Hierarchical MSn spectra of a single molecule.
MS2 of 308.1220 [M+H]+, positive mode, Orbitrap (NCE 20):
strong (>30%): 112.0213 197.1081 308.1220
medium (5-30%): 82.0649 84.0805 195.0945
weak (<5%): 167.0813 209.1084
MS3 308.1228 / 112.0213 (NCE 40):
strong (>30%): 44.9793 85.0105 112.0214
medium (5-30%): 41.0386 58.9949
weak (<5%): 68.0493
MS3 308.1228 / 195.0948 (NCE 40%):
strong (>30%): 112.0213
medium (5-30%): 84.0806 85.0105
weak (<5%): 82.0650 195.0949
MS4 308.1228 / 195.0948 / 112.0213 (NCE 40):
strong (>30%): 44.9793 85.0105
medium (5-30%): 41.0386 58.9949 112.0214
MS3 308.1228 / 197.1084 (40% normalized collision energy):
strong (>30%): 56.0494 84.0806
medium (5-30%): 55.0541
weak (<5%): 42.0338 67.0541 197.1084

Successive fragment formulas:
C15H19FN3OS+, minus C10H13FN2O gives C5H6NS+
C15H19FN3OS+, minus C5H4FNO gives C10H15N2S+, minus C5H9N gives C5H6NS+
C15H19FN3OS+, minus C5H5NS gives C10H14FN2O+
What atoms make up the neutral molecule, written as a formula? C15H18FN3OS
Give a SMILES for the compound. Cc1ncsc1CN1CCC(COc2ccc(F)cn2)C1
